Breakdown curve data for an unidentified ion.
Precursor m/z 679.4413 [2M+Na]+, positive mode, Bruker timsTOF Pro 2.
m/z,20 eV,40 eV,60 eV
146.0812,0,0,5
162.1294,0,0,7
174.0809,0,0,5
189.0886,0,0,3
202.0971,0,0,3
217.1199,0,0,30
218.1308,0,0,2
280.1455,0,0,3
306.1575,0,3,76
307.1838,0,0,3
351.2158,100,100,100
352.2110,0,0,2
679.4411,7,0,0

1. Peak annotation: 351.2158 C19H28N4NaO+; 306.1575 C17H21N3NaO+
2. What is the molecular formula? C19H28N4O
3. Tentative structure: CC(C)c1cc(C(=O)NC(C)C(c2ccccc2)N(C)C)nn1C
